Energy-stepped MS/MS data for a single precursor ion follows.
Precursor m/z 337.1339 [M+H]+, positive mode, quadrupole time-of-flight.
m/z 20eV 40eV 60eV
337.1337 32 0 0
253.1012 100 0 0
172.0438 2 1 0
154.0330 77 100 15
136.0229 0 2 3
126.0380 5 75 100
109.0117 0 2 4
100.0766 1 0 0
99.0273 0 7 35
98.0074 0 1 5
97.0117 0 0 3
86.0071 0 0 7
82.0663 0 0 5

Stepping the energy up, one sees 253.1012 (C12H17N2O2S+) lose its lead to 126.0380 (C6H8NS+).
fragments	253.1012 C12H17N2O2S+; 154.0330 C7H8NOS+; 126.0380 C6H8NS+
formula	C15H20N4O3S
smiles	C1(OC)CC(c2nc(C)no2)N(C(=O)c2ncsc2C(C)C)C1
name	5-[(2R,4S)-4-methoxy-1-[5-(propan-2-yl)-1,3-thiazole-4-carbonyl]pyrrolidin-2-yl]-3-methyl-1,2,4-oxadiazole
